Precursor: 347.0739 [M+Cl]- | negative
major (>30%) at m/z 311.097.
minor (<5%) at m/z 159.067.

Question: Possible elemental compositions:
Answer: C16H16N4OS (+0.1 ppm), C11H20O10 (-3.7 ppm), C10H19Cl2FN6 (+4.1 ppm), C11H11F3N8 (-4.4 ppm); 24 CHNOPSFCl formulas within 5 ppm
Question: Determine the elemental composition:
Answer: C16H16N4OS
Question: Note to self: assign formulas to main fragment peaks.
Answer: 311.097 C16H15N4OS-, 159.067 C8H7N4-
Question: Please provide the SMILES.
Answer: CSc1ccc(C(O)CNc2ncnc3ncccc23)cc1
Question: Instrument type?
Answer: Orbitrap ID-X
Question: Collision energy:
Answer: 20% (normalized)
